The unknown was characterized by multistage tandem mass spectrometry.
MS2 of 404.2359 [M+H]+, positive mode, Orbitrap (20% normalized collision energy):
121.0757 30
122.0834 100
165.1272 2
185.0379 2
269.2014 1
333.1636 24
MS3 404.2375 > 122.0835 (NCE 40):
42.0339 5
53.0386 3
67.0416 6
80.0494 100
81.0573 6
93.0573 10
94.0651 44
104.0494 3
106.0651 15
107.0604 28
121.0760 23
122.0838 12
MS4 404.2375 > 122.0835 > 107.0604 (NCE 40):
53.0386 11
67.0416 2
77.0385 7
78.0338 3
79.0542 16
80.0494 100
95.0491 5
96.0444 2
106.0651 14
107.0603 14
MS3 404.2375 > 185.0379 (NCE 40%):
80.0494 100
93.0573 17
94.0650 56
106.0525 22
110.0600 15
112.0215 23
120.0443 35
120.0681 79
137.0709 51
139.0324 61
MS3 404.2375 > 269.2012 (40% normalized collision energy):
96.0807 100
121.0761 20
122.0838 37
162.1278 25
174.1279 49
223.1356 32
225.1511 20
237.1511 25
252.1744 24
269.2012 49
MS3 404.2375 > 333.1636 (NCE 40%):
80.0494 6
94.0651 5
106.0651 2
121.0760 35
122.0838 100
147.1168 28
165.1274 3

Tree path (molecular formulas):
C22H34N3O2S+ -(C15H24NO2S)-> C7H10N2+ -(CH3)-> C6H7N2+
C22H34N3O2S+ -(C15H25N)-> C7H9N2O2S+
C22H34N3O2S+ -(C4H9N)-> C18H25N2O2S+
1. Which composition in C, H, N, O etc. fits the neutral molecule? C22H33N3O2S
2. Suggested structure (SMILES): Cc1c(C)c(C)c(S(=O)(=O)NCC(c2cccn2C)N2CCCC2)c(C)c1C
